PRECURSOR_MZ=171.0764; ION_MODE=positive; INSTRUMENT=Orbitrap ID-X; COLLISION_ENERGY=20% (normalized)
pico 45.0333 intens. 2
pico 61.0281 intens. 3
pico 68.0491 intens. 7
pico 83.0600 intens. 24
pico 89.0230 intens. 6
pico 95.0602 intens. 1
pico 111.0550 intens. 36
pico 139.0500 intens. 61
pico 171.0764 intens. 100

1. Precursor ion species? [M+H]+
2. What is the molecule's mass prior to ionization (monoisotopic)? 170.0691
3. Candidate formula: C7H10N2O3
4. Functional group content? carboxylic acid; methoxy; pyrazole
5. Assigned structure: n1cc(C(OC)C(=O)O)cn1C
